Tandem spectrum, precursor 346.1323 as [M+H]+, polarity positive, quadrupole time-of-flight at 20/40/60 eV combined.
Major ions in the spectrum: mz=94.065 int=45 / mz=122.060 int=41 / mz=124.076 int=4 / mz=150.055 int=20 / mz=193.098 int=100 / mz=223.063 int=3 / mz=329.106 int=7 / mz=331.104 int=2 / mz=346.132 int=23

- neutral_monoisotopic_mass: 345.1244
- Deduce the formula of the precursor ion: C18H21ClN3O2+
- What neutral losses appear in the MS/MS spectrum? H3N (ammonia) to 329.106
- Assigned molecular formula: C18H20ClN3O2
- Unsaturation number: 10
- Structure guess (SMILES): Cc1nc(C2CC2)oc1C(=O)N1CCNCC1c1cccc(Cl)c1
